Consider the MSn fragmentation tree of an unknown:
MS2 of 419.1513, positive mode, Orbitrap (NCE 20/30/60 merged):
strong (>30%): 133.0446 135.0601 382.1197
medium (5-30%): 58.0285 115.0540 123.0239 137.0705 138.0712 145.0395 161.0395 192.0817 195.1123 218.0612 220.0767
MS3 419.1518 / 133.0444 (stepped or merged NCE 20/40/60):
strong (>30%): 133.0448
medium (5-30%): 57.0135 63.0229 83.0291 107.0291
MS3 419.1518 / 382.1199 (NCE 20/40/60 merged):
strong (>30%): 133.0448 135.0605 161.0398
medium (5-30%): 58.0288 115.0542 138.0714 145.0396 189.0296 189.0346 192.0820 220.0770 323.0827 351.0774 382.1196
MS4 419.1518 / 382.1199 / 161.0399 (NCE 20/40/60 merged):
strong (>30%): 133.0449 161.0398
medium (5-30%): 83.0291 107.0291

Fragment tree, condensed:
C23H20FN4O3+, minus C14H14N4O3 gives C9H6F+
C23H20FN4O3+, minus FH4N gives C23H16N3O3+
1. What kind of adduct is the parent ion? [M+H]+
2. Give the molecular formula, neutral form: C23H19FN4O3
3. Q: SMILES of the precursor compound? C#CCNC(=O)c1cccc(-c2noc(C3CC(=O)N(C)C3c3ccc(F)cc3)n2)c1
